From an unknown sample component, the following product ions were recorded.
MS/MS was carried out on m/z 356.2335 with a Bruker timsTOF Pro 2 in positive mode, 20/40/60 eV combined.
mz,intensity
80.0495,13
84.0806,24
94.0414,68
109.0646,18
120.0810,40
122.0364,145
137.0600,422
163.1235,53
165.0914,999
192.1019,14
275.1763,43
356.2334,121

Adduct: [M+H]+
Formula: C21H29N3O2
Smiles: CCOc1cc(CNCC2CCN(C)C2c2cccnc2)ccc1OC
